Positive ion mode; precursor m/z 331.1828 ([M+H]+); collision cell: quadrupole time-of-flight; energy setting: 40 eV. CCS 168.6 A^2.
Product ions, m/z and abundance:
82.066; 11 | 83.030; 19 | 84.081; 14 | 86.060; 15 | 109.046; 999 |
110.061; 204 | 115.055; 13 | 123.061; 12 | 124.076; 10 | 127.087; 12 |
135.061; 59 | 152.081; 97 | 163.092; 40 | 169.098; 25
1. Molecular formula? C19H23FN2O2
2. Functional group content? amide, benzene ring, aryl fluoride
3. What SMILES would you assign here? Cc1noc(C)c1CCC(=O)NCC1(c2ccc(F)cc2)CCC1
4. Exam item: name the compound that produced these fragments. 3-(3,5-dimethyl-1,2-oxazol-4-yl)-N-{[1-(4-fluorophenyl)cyclobutyl]methyl}propanamide
